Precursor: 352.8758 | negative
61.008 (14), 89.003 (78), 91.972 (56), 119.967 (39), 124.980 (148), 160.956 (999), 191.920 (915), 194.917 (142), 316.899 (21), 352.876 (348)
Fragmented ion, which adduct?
[M-H]-
Formula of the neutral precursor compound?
C12H6Cl4O2S
Determine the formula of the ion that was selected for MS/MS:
C12H5Cl4O2S-
Loss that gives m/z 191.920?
C6H3Cl2O
Assigned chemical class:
Organosulfur compounds > Thioethers > Aryl thioethers
Canonical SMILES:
Oc1c(Cl)cc(Cl)cc1Sc1cc(Cl)cc(Cl)c1O
Compound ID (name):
bithionol
Instrument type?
Orbitrap ID-X, MSn scans merged into one pseudo-MS2
CE:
NCE 20/30/40/60 merged
